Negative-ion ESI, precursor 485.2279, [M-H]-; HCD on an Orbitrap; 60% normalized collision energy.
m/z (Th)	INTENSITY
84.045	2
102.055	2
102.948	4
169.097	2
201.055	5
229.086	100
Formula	C26H34N2O7
Fragments	229.086 C14H13O3-, 201.055 C12H9O3-
Smiles	Cc1c(OCC(=O)NC(CC(C)C)C(=O)NCCCC(=O)O)ccc2c3c(c(=O)oc12)CCCC3
Name	EiM07-17383
